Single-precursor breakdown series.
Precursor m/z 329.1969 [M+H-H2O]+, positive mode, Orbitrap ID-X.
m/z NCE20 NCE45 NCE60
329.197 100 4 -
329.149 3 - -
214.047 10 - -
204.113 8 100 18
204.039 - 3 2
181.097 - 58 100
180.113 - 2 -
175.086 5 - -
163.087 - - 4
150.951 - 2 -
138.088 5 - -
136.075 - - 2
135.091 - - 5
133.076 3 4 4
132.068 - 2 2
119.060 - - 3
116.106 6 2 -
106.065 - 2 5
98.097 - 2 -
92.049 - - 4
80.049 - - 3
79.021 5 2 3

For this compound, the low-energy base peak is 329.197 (C18H25N4O2+) and the high-energy base peak is 181.097 (C9H13N2O2+).
1. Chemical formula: C18H26N4O3
2. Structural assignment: CC(=O)NC1(C(=O)Nc2ccc(N3CCOCC3)cn2)CCCCC1
